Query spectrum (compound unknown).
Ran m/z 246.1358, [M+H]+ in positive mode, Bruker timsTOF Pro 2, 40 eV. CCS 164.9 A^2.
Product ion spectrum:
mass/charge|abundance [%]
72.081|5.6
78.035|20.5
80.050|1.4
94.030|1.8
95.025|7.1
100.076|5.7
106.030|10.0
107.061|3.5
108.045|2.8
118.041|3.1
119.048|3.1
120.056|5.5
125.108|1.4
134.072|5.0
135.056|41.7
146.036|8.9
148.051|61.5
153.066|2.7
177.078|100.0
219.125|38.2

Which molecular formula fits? C12H15N5O. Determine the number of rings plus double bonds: 8. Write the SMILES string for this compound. CC(C)N(C)C(=O)c1ccc(-n2cncn2)nc1.
